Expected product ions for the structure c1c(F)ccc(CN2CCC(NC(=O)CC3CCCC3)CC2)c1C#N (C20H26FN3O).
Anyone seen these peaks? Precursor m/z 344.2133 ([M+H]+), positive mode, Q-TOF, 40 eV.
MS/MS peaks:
m/z (Th)     height
83.0860      112
134.0407     628
163.0678     107
186.0722     33
189.0828     53
194.1545     26
217.1144     999
234.1411     49
